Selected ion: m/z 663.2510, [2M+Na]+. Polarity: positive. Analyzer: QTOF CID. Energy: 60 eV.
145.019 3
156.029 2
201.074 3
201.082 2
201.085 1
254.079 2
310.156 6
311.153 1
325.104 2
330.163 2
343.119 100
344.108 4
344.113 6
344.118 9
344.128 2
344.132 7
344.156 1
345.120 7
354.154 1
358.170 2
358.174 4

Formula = C15H20N4O2S
Precursor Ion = C30H40N8NaO4S2+
Name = N-(3-tert-butyl-1H-pyrazol-5-yl)-2-[(thiophen-2-yl)formamido]propanamide
Smiles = CC(NC(=O)c1cccs1)C(=O)Nc1cc(C(C)(C)C)n[nH]1
